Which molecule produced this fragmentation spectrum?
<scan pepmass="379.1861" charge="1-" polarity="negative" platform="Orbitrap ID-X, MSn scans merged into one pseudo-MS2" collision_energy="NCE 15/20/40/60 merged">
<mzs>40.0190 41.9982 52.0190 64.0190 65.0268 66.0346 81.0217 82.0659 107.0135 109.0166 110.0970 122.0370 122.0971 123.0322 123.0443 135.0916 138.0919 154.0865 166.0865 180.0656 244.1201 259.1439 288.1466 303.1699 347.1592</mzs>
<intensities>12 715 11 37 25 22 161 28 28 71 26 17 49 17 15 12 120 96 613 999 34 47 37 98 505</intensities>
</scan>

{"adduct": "[M-H]-", "formula": "C19H28N2O6", "groups": "ester; amide; methoxy; benzene ring", "smiles": "COC(=O)C(CC(C)C)NC(=O)CCNC(=O)c1ccc(OC)c(OC)c1", "name": "methyl N-)(3,4-dimethoxyphenyl)carbonyl(-beta-alanylleucinate"}
